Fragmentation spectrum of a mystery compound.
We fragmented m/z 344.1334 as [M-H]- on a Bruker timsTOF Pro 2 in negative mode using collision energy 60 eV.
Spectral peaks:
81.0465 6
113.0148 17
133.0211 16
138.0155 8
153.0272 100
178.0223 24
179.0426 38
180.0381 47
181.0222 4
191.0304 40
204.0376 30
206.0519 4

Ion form [M-H]-; neutral M computed as 344.1334 + 1.0073 = 345.1407.
58 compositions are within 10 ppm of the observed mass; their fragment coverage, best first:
C17H17F2N5O +1.6 ppm, 100%
C13H24N5O2PS +5.3 ppm, 99%
C12H23N7OS2 +0.4 ppm, 90%
C11H19N7O6 +2.9 ppm, 90%
Parsimony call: C17H17F2N5O (+1.6 ppm, RDBE 11) beats C13H24N5O2PS, which covers the fragments equally but needs more heteroatom kinds.
Product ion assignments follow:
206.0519 C10H6F2N3-, loss of C7H10N2O
204.0376 C10H4F2N3-, loss of C7H12N2O
180.0381 C8H4F2N3-, loss of C9H12N2O
179.0426 C9H5F2N2-, loss of C8H11N3O
178.0223 C8H2F2N3-, loss of C9H14N2O
Structural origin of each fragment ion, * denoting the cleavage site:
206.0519 *CC(*)Nc1ncnc2cc(F)c(F)cc12
204.0376 *CC(*)Nc1ncnc2cc(F)c(F)cc12
180.0381 *Nc1ncnc2cc(F)c(F)cc12
178.0223 *Nc1ncnc2cc(F)c(F)cc12
So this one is 6,7-difluoro-N-[(2R,3S)-2-(1-methyl-1H-pyrazol-4-yl)oxan-3-yl]quinazolin-4-amine, C17H17F2N5O, with SMILES Cn1cc(C2OCCCC2Nc2ncnc3cc(F)c(F)cc23)cn1.
